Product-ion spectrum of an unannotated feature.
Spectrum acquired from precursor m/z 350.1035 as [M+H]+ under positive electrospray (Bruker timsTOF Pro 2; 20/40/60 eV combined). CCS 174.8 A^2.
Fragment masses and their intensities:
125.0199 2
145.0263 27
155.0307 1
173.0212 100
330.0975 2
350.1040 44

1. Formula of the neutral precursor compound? C15H18F3NO3S
2. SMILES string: C1CC(CS(C)(=O)=O)CCN1C(=O)c1cc(C(F)F)ccc1F
3. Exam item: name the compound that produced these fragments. 1-[5-(difluoromethyl)-2-fluorobenzoyl]-4-(methanesulfonylmethyl)piperidine
